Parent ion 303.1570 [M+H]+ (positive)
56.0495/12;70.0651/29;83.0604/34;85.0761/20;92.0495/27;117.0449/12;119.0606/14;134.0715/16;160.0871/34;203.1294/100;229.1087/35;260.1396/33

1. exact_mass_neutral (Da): 302.1491
2. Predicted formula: C14H18N6O2
3. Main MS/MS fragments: 85.0761 C4H9N2+, 83.0604 C4H7N2+, 70.0651 C4H8N+, 56.0495 C3H6N+
4. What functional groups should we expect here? carbamate, benzene ring, piperazine
5. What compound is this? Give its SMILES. c1ccccc1-n1nnnc1N1CCN(C(=O)OCC)CC1
6. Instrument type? Orbitrap ID-X
7. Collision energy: NCE 30%
